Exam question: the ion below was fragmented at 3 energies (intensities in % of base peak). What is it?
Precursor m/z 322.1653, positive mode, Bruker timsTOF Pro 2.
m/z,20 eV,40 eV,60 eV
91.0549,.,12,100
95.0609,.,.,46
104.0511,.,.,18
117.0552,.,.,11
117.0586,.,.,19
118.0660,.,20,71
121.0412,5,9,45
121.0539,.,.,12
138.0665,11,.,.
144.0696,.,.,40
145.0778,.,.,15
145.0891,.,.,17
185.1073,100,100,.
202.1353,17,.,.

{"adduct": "[M+Na]+", "formula": "C16H21N5O", "smiles": "NC(=O)N1CCCN(Cc2ccn(-c3ccccc3)n2)CC1"}
